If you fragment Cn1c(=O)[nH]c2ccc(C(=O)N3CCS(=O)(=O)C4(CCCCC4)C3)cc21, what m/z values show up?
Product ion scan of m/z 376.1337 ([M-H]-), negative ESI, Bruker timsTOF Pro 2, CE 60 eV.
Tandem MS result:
(132.033, 30) (C7H4N2O-), (146.049, 100) (C8H6N2O-), (147.056, 79) (C8H7N2O-), (160.064, 4), (172.051, 8) (C9H6N3O-), (186.068, 3) (C10H8N3O-), (202.062, 4) (C10H8N3O2-), (256.109, 5) (C14H14N3O2-), (269.118, 6), (284.142, 37) (C16H18N3O2-), (297.150, 6) (C17H19N3O2-), (312.172, 4) (C18H22N3O2-).
Collision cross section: 189.1
